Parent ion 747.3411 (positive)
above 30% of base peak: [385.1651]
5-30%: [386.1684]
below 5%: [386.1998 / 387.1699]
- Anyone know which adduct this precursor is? [2M+Na]+
- Identify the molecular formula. C18H23FN4O3
- What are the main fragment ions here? 385.1651 C18H23FN4NaO3+
- MS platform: Bruker timsTOF Pro 2
- Which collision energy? 40 eV
- Collision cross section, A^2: 256.1
